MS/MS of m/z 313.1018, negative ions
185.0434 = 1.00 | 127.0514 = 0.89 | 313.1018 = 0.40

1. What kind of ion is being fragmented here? [M-H]-
2. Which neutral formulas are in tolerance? C9H20ClFN6OS (-0.3 ppm), C17H18N2O2S (+0.6 ppm), C9H14F4N6O2 (-7.5 ppm); 53 CHNOPSFCl formulas within 10 ppm
3. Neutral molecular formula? C17H18N2O2S
4. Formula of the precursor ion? C17H17N2O2S-
5. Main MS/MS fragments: 185.0434 C12H9S-; 127.0514 C5H7N2O2-
6. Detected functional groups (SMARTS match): amide; benzene ring; thiophene
7. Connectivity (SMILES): C(CNC(=O)c1cc2c(s1)-c1ccccc1CC2)NC(C)=O
8. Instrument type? Bruker timsTOF Pro 2
9. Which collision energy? 20 eV
10. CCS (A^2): 182.1
